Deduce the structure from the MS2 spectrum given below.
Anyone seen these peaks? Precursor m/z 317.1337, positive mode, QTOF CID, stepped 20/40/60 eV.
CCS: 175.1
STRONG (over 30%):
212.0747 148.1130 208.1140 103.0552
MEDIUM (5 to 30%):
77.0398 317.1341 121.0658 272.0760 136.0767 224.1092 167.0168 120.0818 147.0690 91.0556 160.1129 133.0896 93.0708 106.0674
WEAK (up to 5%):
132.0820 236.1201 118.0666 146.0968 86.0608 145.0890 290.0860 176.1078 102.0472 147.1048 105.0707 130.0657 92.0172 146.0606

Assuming [M+H]+, what neutral mass results? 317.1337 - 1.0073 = 316.1264 Da.
At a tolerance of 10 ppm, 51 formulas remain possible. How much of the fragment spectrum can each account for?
C12H15F3N6O +1.5 ppm, 99%
C14H21FN2O3S +2.3 ppm, 99%
C14H24N2O2S2 -4.7 ppm, 98%
C12H18F2N6S -5.5 ppm, 99%
C17H20N2O2S +5.9 ppm, 99%
Both C14H21FN2O3S and C12H15F3N6O account for the product ions equally. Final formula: C14H21FN2O3S (+2.3 ppm, RDBE 5).
Observed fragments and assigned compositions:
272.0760 C12H15FNO3S+, loss of dimethylamine or ethylamine (C2H7N)
208.1140 C12H15FNO+, loss of C2H7NO2S
120.0818 C5H11FNO+, loss of C9H11NO2S
103.0552 C5H8FO+, loss of C9H14N2O2S
77.0398 C3H6FO+, loss of C11H16N2O2S
Substructures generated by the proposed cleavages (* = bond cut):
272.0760 *S(=O)(=O)c1ccc(C(C)NC(=O)C(C)(C)F)cc1
208.1140 *c1ccc(C(C)NC(=O)C(C)(C)F)cc1
Output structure CC(NC(=O)C(C)(C)F)c1ccc(S(=O)(=O)N(C)C)cc1, formula C14H21FN2O3S.
Caveat: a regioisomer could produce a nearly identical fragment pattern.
